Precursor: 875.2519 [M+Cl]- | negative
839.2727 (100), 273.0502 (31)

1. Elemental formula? C42H45ClN8O7S
2. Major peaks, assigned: 839.2727 C42H44ClN8O7S-
3. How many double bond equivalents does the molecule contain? 24
4. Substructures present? amide, imide, benzene ring, thiophene, aryl chloride, long alkyl chain
5. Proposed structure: Cc1sc2c(c1C)C(c1ccc(Cl)cc1)=NC(CC(=O)NCCCCCCCCNC(=O)COc1cccc3c1C(=O)N(C1CCC(=O)NC1=O)C3=O)c1nnc(C)n1-2
6. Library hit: dBET6
7. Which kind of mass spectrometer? Orbitrap ID-X
8. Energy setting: 20% (normalized)
